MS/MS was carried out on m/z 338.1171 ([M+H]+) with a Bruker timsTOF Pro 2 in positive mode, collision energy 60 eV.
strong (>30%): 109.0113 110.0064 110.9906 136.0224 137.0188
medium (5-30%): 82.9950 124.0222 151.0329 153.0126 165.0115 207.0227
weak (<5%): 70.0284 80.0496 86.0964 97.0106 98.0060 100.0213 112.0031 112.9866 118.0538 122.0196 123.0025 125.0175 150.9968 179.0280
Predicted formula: C15H19N3O4S. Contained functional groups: carboxylic acid; amide; thiophene. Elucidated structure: CC(C)(C)C(NC(=O)CCc1nnc(-c2ccsc2)o1)C(=O)O. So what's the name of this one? 3,3-dimethyl-2-{3-[5-(thiophen-3-yl)-1,3,4-oxadiazol-2-yl]propanamido}butanoic acid.
